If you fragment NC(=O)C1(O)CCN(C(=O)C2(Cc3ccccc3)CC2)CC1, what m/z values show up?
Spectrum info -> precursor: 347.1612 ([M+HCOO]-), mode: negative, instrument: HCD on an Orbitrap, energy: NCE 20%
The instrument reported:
>30%:
301.155 [C17H21N2O3-], 44.998
5-30%:
174.092 [C11H12NO-]
